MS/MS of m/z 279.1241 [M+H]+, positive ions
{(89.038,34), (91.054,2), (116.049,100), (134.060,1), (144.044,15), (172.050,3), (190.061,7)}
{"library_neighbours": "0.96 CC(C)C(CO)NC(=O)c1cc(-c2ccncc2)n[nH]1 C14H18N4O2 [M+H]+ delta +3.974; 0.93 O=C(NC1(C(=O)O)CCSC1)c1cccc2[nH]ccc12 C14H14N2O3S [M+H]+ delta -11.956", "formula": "C16H14N4O", "precursor_ion": "C16H15N4O+", "fragments": "116.049 C8H6N+, 89.038 C7H5+", "groups": "amide; benzene ring; pyridine; pyrazole", "smiles": "O=C(NCc1ccccc1)c1cc(-c2ccncc2)n[nH]1", "instrument": "Orbitrap ID-X", "collision_energy": "NCE 60"}
